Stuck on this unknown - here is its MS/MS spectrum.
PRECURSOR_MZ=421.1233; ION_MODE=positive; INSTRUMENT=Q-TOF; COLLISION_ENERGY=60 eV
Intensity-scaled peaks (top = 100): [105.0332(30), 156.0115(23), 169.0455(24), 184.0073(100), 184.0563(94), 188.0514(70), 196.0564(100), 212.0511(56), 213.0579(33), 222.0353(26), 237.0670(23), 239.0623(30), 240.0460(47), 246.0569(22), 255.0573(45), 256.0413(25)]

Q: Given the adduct [M+H]+, what is the neutral mass? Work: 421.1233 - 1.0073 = 420.1160 Da.
The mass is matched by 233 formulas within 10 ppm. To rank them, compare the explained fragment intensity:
C21H25O5PS 0.0 ppm, 100%
C18H15F3N6O3 +0.6 ppm, 100%
C19H19F2N4O3P -0.6 ppm, 100%
C16H17F5N6S +1.1 ppm, 100%
C20H21FN2O5S +1.2 ppm, 100%
Both C20H21FN2O5S and C21H25O5PS annotate the same product ions, yet the formula is C20H21FN2O5S (+1.2 ppm, RDBE 11).
How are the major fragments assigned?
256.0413 C14H7FNO3+, loss of C6H15NO2S
240.0460 C14H7FNO2+, loss of C6H15NO3S
222.0353 C14H5FNO+, loss of C6H17NO4S
212.0511 C13H7FNO+, loss of C7H15NO4S
196.0564 C13H7FN+, loss of C7H15NO5S
184.0563 C12H7FN+, loss of C8H15NO5S
105.0332 C7H5O+, loss of C13H17FN2O4S; benzoyl
Best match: O=C(OC)c1cc(NC(=O)c2cccc(S(=O)(=O)NC3CCCC3)c2)ccc1F [C20H21FN2O5S]
